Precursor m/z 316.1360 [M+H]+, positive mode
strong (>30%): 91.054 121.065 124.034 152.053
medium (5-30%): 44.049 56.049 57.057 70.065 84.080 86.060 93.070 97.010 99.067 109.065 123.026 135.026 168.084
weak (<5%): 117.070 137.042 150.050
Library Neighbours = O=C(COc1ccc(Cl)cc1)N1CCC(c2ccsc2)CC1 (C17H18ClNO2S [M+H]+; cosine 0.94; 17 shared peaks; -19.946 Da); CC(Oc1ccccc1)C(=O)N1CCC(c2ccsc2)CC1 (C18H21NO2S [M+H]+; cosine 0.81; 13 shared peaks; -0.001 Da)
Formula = C18H21NO2S
Precursor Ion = C18H22NO2S+
Diagnostic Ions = 84.080 = tetrahydropyridinium (piperidine type)
Smiles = Cc1ccccc1OCC(=O)N1CCC(c2ccsc2)CC1
Instrument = Orbitrap ID-X
Collision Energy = NCE 60
